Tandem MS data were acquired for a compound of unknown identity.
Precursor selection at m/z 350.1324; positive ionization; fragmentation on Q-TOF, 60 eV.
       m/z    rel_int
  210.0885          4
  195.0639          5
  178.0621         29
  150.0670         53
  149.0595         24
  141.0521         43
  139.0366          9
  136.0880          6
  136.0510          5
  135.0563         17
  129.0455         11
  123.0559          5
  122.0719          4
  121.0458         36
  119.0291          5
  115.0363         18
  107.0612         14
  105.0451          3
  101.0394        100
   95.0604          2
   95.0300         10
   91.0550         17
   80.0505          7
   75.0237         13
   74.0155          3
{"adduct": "[M+H]+", "formula": "C17H17F2N3O3", "smiles": "COC(=O)N1CCc2nn(CCc3cccc(F)c3F)c(=O)cc2C1"}
